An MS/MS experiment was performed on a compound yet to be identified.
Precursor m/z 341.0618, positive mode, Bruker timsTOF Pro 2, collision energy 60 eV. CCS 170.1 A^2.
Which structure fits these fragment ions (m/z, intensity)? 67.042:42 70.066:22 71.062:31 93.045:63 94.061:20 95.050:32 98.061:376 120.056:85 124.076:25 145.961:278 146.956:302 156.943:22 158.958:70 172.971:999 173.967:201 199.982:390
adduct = [M+H]+
precursor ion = C13H18BrN4O2+
formula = C13H17BrN4O2
rdbe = 7
groups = amide; aniline nitrogen; piperazine; pyrimidine; aryl bromide
smiles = O=C(C1CCCO1)N1CCN(c2ncncc2Br)CC1
